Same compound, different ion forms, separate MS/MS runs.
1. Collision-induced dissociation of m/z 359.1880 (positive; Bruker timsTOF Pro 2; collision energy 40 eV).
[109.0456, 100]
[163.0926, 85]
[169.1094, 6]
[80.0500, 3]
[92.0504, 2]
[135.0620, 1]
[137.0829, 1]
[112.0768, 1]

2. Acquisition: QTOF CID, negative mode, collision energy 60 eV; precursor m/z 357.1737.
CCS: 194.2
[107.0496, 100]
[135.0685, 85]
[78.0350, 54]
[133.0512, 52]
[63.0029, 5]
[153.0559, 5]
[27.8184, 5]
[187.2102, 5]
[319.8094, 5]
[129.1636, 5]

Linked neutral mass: 358.1807 from 359.1880 as [M+H]+; 358.1810 from 357.1737 as [M-H]-
FORMULA: C19H23FN4O2
FRAGMENTS: from the [M+H]+ precursor, 163.0926 C11H12F+; 109.0456 C7H6F+; 80.0500 C5H6N+
NAME: 4-[(3S,4S)-1-[1-(3-fluorophenyl)cyclopentanecarbonyl]-4-methoxypyrrolidin-3-yl]-1H-1,2,3-triazole
SMILES: C1(C(=O)N2CC(OC)C(c3c[nH]nn3)C2)(c2cccc(F)c2)CCCC1
